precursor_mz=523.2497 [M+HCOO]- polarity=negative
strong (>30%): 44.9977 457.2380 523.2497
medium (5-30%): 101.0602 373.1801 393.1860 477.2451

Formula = C27H36F2O5
Groups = ester, ketone, alcohol, steroid-type tetracycle
Smiles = C1(=O)C=CC2(C)C(=C1)C(F)CC1C3CC(C)C(C(=O)COC(=O)CCCC)C3(C)CC(O)C12F
Name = diflucortolone valerate
Instrument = Orbitrap ID-X
Collision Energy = NCE 20
